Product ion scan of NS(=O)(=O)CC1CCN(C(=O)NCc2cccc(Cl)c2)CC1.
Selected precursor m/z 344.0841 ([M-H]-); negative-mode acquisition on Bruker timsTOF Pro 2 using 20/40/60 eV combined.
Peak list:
S (>30%) | 177.0706 [C6H13N2O2S-]
M (5-30%) | 78.9740 [HNO2S-] 79.9820 [H2NO2S-]
W (<5%) | 344.0842 [C14H19ClN3O3S-]
CCS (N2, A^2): 180.8
